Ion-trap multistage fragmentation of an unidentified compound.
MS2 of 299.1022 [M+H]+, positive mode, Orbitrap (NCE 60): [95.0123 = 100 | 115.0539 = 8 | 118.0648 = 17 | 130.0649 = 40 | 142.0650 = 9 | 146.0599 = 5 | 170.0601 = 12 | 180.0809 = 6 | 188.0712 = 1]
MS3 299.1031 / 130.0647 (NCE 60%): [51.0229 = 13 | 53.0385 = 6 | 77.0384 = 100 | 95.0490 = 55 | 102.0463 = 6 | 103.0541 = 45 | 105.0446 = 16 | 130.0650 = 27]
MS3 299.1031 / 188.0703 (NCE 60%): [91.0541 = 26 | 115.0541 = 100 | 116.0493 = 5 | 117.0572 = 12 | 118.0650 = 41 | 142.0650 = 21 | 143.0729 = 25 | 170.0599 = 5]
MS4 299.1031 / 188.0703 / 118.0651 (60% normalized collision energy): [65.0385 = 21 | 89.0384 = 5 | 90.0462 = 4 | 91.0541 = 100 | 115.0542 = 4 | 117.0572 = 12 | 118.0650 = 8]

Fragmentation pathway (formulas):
C16H15N2O4+, minus C7H7NO4 gives C9H8N+
C16H15N2O4+, minus C5H5NO2 gives C11H10NO2+, minus C3H2O2 gives C8H8N+
FORMULA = C16H14N2O4
SMILES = c1ccc2c(CC(NC(=O)c3ccco3)C(=O)O)c[nH]c2c1
NAME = 2-[(Furan-2-carbonyl)-amino]-3-(1H-indol-3-yl)-propionic acid
